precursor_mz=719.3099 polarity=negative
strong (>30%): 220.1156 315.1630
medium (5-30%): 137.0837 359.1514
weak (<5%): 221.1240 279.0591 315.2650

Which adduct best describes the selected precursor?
[2M-H]-
What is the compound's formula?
C18H21FN4O3
Determine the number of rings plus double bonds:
10
Identify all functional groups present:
carboxylic acid; amide; benzene ring; aryl fluoride
Give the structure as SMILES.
Cc1nnc2n1CC(C(=O)O)N(C(=O)CC(C)Cc1cccc(F)c1)C2
MS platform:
Bruker timsTOF Pro 2
Collision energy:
40 eV
Collision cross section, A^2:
260.3
